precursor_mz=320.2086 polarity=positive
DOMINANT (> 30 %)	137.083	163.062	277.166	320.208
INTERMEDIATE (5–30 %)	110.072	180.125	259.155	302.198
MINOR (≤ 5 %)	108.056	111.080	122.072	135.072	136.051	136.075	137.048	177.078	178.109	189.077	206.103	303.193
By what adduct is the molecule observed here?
[M+H]+
Monoisotopic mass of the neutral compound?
319.2008
Based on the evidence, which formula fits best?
C16H25N5O2
Molecular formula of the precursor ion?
C16H26N5O2+
Main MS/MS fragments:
302.198 C16H24N5O+; 277.166 C14H21N4O2+; 259.155 C14H19N4O+; 180.125 C8H14N5+; 178.109 C8H12N5+; 163.062 C7H7N4O+; 137.083 C6H9N4+; 110.072 C5H8N3+
Substructures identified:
amide, secondary amine, piperazine, pyrimidine
Proposed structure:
CC1CC(CC(=O)Nc2cnc(N3CCNCC3)nc2)C(C)O1
Instrument:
Bruker timsTOF Pro 2
Collision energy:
20/40/60 eV combined
Collision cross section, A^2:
182.6
